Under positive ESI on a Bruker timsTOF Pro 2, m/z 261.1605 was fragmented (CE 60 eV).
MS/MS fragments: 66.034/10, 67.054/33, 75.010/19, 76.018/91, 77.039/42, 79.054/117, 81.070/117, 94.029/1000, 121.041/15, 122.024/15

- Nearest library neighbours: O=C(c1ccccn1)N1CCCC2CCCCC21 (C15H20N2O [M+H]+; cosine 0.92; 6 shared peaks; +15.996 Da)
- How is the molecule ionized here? [M+H]+
- What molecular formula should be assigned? C15H20N2O2
- Give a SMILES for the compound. O=C(c1cc(O)ccn1)N1CCCC1C1CCCC1
